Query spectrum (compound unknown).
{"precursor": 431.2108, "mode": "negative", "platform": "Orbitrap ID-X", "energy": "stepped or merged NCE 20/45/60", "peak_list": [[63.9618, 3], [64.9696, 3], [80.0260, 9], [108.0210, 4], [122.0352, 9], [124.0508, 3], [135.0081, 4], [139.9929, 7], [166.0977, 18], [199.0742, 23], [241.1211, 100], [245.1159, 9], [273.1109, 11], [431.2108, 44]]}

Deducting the [M-H]- adduct from the precursor gives 431.2108 + 1.0073 = 432.2181 Da.
Exam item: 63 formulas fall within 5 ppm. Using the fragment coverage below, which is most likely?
C15H29FN10O2S +0.2 ppm, 100%
C16H33N8O2PS -0.9 ppm, 100%
C17H33ClN8OS -1.3 ppm, 95%
C22H29FN4O4 +1.8 ppm, 94%
C22H32N4O3S -3.3 ppm, 100%
Candidate C22H32N4O3S preferred (-3.3 ppm, RDBE 9); candidates such as C15H29FN10O2S achieve the same coverage only with more heteroatom kinds.
MS2 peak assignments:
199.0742 C11H9N3O-, loss of C11H22NO2S
166.0977 C8H12N3O-, loss of C14H19NO2S
122.0352 C5H4N3O-, loss of C17H27NO2S
63.9618 O2S-, loss of C22H31N4O
Which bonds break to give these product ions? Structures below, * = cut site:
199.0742 *c1ccc(C(=O)Nc2cc(C)nn2*)cc1
166.0977 *C(=O)Nc1cc(C)nn1C(C)C
122.0352 *C(=O)Nc1cc(C)nn1*
Structure: CCN(C1CCCCC1)S(=O)(=O)c1ccc(C(=O)Nc2cc(C)nn2C(C)C)cc1 (C22H32N4O3S).
